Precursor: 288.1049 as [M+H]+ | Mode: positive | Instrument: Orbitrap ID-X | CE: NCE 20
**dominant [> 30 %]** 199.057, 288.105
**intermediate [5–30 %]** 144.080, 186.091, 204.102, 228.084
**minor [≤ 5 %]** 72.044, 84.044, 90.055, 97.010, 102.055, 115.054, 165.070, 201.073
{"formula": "C16H17NO2S", "precursor_ion": "C16H18NO2S+", "neutral_losses": "C2H4O2 (acetic acid) to 228.084", "groups": "carboxylic acid; tertiary amine; benzene ring; thiophene", "smiles": "O=C(O)CCN1CCc2ccccc2C1c1cccs1"}
